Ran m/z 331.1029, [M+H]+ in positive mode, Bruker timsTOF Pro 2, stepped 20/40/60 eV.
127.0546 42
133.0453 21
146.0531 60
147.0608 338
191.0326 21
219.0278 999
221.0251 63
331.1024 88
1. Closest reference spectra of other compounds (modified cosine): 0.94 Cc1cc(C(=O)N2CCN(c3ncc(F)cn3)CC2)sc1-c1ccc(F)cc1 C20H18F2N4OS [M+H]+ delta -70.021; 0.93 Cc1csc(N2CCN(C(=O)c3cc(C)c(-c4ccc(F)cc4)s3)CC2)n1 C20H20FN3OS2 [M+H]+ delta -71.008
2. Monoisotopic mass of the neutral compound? 330.0951
3. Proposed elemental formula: C16H15FN4OS
4. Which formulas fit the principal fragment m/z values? 219.0278 C12H8FOS+
5. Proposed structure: Cc1sc(C(=O)NCc2ncnn2C)cc1-c1ccc(F)cc1
